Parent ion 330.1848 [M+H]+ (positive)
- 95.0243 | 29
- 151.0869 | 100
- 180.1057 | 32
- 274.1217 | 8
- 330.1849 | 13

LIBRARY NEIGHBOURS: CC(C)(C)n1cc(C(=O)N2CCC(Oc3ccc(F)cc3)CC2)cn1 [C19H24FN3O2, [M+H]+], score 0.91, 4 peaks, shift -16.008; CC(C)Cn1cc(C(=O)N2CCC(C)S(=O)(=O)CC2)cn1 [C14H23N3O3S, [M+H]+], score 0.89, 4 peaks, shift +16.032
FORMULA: C15H27N3O3S
FRAGMENTS: 274.1217 C11H20N3O3S+; 180.1057 C7H18NO2S+; 151.0869 C8H11N2O+; 95.0243 C4H3N2O+
NEUTRAL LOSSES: C4H8 (butene) to 274.1217
SMILES: c1c(C(=O)N(CC)C(C)CS(=O)(=O)CC)cnn1C(C)(C)C
NAME: 1-tert-butyl-N-[1-(ethanesulfonyl)propan-2-yl]-N-ethyl-1H-pyrazole-4-carboxamide
INSTRUMENT: Bruker timsTOF Pro 2
COLLISION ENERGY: 20 eV
CCS: 179.4
